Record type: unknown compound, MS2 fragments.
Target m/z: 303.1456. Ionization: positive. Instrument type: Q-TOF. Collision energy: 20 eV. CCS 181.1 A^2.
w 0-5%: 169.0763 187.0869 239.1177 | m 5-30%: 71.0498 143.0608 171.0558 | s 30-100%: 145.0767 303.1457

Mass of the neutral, [M+H]+ basis: 303.1456 - 1.0073 = 302.1383 Da
A 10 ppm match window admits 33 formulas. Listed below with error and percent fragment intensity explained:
C15H18N4O3 +1.4 ppm, 89%
C9H19N8O2P +4.8 ppm, 83%
C13H15FN8 -6.8 ppm, 81%
Of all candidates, C15H18N4O3 explains the product ions best (+1.4 ppm, RDBE 9).
Fragment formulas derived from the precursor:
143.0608 C9H7N2+, loss of C6H12N2O3
71.0498 C4H7O+, loss of C11H12N4O2
Portions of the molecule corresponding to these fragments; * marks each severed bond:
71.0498 *C1CCCO1
Structure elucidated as O=C(CC1CCCO1)Nc1ccc(-n2cc(CO)nn2)cc1; its formula is C15H18N4O3.
